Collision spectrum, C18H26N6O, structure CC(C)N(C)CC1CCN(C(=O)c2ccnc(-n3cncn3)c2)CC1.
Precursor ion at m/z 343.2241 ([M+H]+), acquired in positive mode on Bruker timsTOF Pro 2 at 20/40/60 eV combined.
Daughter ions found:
strong (>30%): 145.0518 173.0469 270.1356 343.2252
medium (5-30%): 118.0408
weak (<5%): 146.0475 301.1784
CCS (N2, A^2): 185.8
